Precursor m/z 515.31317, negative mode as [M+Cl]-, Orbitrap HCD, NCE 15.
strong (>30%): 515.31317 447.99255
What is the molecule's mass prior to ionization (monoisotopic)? 480.3451. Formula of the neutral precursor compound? C28H48O6. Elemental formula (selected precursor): C28H48ClO6-.
